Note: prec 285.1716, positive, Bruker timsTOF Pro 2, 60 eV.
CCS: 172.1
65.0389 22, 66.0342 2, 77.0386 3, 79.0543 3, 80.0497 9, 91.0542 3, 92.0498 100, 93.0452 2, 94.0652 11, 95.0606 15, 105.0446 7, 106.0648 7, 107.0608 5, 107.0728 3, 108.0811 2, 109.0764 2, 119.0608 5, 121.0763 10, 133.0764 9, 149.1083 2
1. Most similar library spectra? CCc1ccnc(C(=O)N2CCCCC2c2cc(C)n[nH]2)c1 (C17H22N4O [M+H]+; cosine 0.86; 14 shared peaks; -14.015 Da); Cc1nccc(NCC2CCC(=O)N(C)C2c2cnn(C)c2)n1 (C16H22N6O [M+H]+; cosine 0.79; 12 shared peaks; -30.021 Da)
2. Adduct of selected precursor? [M+H]+
3. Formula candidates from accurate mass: C8H22ClFN8 (+1.1 ppm), C16H20N4O (+2.2 ppm), C12H26ClFN2O2 (-8.3 ppm); 17 CHNOPSFCl formulas within 10 ppm
4. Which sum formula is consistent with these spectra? C16H20N4O
5. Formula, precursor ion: C16H21N4O+
6. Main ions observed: 121.0763 C7H9N2+; 95.0606 C5H7N2+; 94.0652 C6H8N+; 92.0498 C6H6N+; 65.0389 C5H5+
7. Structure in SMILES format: c1ccc(C)nc1C(=O)N1CCCCC1c1ccnn1C
